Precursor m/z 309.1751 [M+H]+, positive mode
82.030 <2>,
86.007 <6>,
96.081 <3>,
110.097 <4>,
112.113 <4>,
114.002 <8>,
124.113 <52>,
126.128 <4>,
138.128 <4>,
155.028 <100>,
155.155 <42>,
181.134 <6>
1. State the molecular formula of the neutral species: C15H24N4OS
2. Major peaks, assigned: 155.155 C9H19N2+, 155.028 C6H7N2OS+, 124.113 C8H14N+
3. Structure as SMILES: CNc1snc(C)c1C(=O)N1CCCC1C1CCCN1C
4. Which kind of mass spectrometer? Bruker timsTOF Pro 2
5. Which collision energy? 40 eV
6. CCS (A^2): 171.4
